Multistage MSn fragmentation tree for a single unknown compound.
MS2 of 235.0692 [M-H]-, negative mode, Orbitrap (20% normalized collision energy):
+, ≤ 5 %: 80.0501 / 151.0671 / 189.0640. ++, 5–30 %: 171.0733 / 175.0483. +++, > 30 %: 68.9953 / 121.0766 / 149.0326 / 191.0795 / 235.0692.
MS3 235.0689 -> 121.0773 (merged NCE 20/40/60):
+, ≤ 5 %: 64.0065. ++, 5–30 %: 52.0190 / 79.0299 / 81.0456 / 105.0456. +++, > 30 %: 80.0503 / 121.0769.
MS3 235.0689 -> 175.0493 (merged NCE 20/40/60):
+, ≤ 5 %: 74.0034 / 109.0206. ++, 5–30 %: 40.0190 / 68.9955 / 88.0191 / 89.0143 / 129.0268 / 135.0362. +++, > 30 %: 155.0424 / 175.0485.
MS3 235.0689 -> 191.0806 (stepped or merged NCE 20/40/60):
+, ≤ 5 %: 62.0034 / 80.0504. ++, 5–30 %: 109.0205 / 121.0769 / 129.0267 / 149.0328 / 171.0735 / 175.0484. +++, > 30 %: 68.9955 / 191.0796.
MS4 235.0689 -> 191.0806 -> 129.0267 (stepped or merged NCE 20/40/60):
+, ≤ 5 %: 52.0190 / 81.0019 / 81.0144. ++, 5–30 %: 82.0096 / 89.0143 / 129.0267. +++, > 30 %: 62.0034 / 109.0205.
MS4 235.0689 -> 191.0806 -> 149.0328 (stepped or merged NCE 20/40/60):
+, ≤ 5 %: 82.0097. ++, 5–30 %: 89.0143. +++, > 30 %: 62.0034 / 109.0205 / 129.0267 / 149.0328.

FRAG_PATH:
C9H10F3N2O2- -(C2HF3O2)-> C7H9N2-
C9H10F3N2O2- -(C2H4O2)-> C7H6F3N2-
C9H10F3N2O2- -(CO2)-> C8H10F3N2- -(C3H7F)-> C5H3F2N2-
C9H10F3N2O2- -(CO2)-> C8H10F3N2- -(C3H6)-> C5H4F3N2-
{"formula": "C9H11F3N2O2", "smiles": "Cc1cn(C(C)(C)C(=O)O)nc1C(F)(F)F"}
